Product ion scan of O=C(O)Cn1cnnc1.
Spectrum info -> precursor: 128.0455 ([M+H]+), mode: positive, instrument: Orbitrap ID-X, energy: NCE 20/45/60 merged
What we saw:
MAJOR: 70.0396, 128.0450
MODERATE: 83.0475
MINOR: 43.0290, 55.0288, 110.0345
